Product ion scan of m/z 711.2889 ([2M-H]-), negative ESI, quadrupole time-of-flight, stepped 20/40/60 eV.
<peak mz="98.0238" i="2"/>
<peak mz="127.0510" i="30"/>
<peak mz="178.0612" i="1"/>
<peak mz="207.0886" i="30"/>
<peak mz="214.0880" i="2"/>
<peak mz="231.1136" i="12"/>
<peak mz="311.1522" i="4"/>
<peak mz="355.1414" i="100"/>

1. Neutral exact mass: 356.1485
2. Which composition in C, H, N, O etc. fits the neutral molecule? C18H20N4O4
3. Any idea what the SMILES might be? O=C(O)Cn1ccc(NC(=O)C2CC(=O)N(CCc3ccccc3)C2)n1
